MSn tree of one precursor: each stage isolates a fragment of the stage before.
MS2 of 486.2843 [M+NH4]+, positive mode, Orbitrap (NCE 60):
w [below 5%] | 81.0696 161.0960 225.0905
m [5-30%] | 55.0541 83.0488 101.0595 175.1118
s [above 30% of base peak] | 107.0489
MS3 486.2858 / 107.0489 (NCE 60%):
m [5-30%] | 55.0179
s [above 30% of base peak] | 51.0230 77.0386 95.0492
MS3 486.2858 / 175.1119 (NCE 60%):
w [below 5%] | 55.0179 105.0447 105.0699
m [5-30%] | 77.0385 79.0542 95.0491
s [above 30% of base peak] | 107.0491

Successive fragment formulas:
C28H40NO6+, minus C16H25NO5 gives C12H15O+
Q: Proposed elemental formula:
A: C28H36O6
Q: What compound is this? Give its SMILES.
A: CCC(C)(Oc1ccc(C2(c3ccc(OC(C)(CC)C(=O)O)cc3)CCCCC2)cc1)C(=O)O
Q: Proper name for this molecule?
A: clinofibrate
